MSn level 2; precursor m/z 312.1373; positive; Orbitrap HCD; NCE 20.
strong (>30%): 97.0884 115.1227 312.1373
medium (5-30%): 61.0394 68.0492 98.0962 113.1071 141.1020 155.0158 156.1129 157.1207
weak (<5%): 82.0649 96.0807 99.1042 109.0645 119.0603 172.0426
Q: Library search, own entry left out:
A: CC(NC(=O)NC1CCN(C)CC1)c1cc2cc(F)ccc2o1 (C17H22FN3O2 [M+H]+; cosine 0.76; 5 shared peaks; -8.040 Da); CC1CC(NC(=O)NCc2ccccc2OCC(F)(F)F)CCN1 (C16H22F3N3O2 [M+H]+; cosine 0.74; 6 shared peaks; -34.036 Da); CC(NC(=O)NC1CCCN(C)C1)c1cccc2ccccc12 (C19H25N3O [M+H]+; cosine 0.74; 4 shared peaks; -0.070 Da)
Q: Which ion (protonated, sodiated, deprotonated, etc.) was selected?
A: [M+H]+
Q: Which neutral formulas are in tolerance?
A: C14H21N3O3S (-1.1 ppm), C15H14FN7 (+1.8 ppm), C14H18F5NO (-2.7 ppm), C16H22ClNO3 (+3.9 ppm), C11H22FN3O4S (-4.8 ppm); 17 CHNOPSFCl formulas within 5 ppm
Q: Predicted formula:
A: C14H21N3O3S
Q: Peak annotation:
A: 141.1020 C7H13N2O+, 115.1227 C6H15N2+, 97.0884 C6H11N+
Q: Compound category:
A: Benzenoids > Benzene and substituted derivatives > Benzenesulfonamides
Q: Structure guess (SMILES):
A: Cc1ccc(S(=O)(=O)NC(=O)NN2CCCCCC2)cc1
Q: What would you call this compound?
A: tolazamide
